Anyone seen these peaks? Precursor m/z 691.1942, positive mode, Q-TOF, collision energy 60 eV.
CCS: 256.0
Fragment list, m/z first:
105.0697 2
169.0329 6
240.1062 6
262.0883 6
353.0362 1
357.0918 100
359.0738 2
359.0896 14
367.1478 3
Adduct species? [2M+Na]+
MolecularFormula: C13H22N2O4S2
Connectivity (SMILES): CCc1ccc(S(=O)(=O)NCC(C)(C)NS(C)(=O)=O)cc1
What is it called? N-[1-(4-ethylbenzenesulfonamido)-2-methylpropan-2-yl]methanesulfonamide
